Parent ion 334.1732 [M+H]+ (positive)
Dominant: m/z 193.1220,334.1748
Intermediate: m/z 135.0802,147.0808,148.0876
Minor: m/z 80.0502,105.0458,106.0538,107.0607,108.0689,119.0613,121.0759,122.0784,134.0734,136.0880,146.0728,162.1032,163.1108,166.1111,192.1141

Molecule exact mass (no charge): 333.1653
Identify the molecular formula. C18H21F2N3O
Major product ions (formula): 193.1220 C10H15N3O+; 192.1141 C10H14N3O+
Single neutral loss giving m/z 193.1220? C8H7F2
Compound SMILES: Cc1nc(N2CCOCC2)ccc1NC(C)c1cc(F)cc(F)c1
Instrument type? Bruker timsTOF Pro 2
Collision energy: 20/40/60 eV combined
CCS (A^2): 184.7
